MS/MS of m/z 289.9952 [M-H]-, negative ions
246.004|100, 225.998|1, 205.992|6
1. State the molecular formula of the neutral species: C10H5ClF3N3O2
2. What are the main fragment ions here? 246.004 C9H4ClF3N3-; 205.992 C9H2ClFN3-
3. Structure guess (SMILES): O=C(O)c1cnn(-c2ncccc2Cl)c1C(F)(F)F
4. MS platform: Orbitrap ID-X
5. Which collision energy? NCE 15%
